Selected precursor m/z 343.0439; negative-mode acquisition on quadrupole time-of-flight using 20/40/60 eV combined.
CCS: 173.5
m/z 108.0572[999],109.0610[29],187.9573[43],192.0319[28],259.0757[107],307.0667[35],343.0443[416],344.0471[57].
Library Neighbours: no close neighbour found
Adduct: [M-H]-
Neutral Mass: 344.0510
Formula: C13H14ClFN4O2S
Fragments: 307.0667 C13H12FN4O2S-, 187.9573 C6H3ClNO2S-, 108.0572 C5H6N3-
Name: 2-chloro-N-[2-(3-cyclopropyl-4H-1,2,4-triazol-4-yl)ethyl]-6-fluorobenzene-1-sulfonamide
Smiles: O=S(=O)(NCCn1cnnc1C1CC1)c1c(F)cccc1Cl
